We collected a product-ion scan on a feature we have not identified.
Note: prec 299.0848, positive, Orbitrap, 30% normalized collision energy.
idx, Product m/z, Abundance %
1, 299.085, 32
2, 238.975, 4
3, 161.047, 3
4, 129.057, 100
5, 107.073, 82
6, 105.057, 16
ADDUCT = [M+H]+
FORMULA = C16H14N2O2S
SMILES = Cc1ccccc1NS(=O)(=O)c1cccc2ncccc12
